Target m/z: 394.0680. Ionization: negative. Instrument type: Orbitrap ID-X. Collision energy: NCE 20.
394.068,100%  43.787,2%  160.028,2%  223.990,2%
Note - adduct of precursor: [M-H]-. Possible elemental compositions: C17H15F2N3O4S (+0.4 ppm), C12H18F4NO7P (-1.1 ppm), C12H25Cl2FN3O2PS (-3.4 ppm), C13H14F4N5O3P (-4.5 ppm); 93 CHNOPSFCl formulas within 5 ppm. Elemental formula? C17H15F2N3O4S. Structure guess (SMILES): O=S(=O)(c1ccc2[nH]c(=O)[nH]c(=O)c2c1)N(C)C(C)c1cc(F)ccc1F.
